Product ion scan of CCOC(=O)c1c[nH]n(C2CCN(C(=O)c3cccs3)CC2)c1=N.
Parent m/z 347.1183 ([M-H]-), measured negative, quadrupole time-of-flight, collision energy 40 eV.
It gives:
65.999(2), 82.042(3), 82.995(6), 108.020(100), 154.062(63), 220.109(2)
